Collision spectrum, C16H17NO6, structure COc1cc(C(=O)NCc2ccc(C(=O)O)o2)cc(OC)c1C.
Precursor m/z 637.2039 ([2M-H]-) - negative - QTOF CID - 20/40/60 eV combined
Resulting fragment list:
194.0825 18
230.1196 2
244.0625 27
246.1144 3
258.0783 11
274.1094 57
318.0996 100
